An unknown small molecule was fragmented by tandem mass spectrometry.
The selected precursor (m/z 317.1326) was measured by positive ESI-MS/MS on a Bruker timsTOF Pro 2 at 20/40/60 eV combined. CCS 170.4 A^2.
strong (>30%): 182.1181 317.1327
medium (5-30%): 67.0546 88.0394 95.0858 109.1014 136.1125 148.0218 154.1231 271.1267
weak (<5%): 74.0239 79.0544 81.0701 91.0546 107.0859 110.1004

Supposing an [M+H]+ ion, M works out to 317.1326 - 1.0073 = 316.1253 Da.
The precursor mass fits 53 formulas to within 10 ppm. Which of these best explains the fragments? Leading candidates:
C14H21FN2O3S -1.2 ppm, 91%
C17H20N2O2S +2.5 ppm, 98%
C14H18F2N2O4 +5.9 ppm, 94%
C10H20F3N4O2P -7.2 ppm, 92%
Best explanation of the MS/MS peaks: C17H20N2O2S (+2.5 ppm, RDBE 9).
Major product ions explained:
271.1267 C16H19N2S+, loss of formic acid (or H2O + CO) (CH2O2)
182.1181 C10H16NO2+, loss of C7H5NS
154.1231 C9H16NO+, loss of C8H5NOS
148.0218 C8H6NS+, loss of C9H15NO2
136.1125 C9H14N+, loss of C8H7NO2S
109.1014 C8H13+, loss of C9H8N2O2S
88.0394 C3H6NO2+, loss of C14H15NS
Which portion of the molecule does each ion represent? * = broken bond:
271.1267 *C1CC2CCCCC2N1Cc1nc2ccccc2s1
182.1181 *CN1C(C(=O)O)CC2CCCCC21
154.1231 *C(=O)C1CC2CCCCC2N1*
148.0218 *Cc1nc2ccccc2s1
Structure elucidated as O=C(O)C1CC2CCCCC2N1Cc1nc2ccccc2s1; its formula is C17H20N2O2S.
Chiral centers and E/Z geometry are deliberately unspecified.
